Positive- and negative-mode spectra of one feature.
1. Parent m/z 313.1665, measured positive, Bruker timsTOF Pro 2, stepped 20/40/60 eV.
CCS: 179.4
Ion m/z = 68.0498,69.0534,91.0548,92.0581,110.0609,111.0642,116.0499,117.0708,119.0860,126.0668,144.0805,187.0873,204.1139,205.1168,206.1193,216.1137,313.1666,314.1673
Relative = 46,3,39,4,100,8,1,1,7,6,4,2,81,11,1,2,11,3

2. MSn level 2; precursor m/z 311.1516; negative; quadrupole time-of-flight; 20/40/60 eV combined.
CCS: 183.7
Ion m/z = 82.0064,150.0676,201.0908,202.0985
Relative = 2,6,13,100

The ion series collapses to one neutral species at 312.1592 from 313.1665 as [M+H]+; 312.1589 from 311.1516 as [M-H]-.
{"formula": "C17H20N4O2", "fragments": "from the [M+H]+ precursor, 204.1139 C11H14N3O+, 119.0860 C9H11+, 110.0609 C6H8NO+, 91.0548 C7H7+, 68.0498 C4H6N+", "smiles": "CCC(c1ccccc1)c1nnc(NCc2c(C)noc2C)o1", "name": "N-[(3,5-dimethyl-1,2-oxazol-4-yl)methyl]-5-(1-phenylpropyl)-1,3,4-oxadiazol-2-amine"}
